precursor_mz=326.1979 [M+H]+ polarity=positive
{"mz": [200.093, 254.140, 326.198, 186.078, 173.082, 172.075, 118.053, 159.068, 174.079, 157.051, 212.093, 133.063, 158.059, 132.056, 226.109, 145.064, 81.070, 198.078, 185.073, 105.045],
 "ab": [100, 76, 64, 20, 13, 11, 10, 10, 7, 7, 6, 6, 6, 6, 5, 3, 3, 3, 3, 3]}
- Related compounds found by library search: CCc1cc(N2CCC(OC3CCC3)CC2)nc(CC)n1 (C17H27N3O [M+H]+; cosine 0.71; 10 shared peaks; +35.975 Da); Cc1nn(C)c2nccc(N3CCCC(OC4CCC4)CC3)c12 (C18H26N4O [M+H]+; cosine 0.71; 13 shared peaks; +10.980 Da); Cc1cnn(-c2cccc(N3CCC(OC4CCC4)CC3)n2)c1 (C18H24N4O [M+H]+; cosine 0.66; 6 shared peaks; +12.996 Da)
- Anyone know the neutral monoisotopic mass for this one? 325.1903
- Which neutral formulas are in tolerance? C18H23N5O (+1.1 ppm), C18H31NS2 (+2.6 ppm), C18H28FNOS (+9.4 ppm); 22 CHNOPSFCl formulas within 10 ppm
- Determine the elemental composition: C18H23N5O
- 2D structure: c1cncc(-c2ccnc(N3CCCC(OC4CCC4)CC3)n2)n1
- Instrument: Bruker timsTOF Pro 2
- CE: stepped 20/40/60 eV
- CCS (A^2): 174.5
